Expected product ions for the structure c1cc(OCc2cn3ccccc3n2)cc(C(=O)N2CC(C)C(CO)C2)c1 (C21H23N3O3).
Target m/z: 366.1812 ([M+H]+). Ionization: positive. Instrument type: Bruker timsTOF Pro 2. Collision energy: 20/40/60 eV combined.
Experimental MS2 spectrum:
78.0348 4
105.0455 20
131.0616 100
195.0930 5
223.0875 8
234.0799 4
251.0825 24
366.1820 90
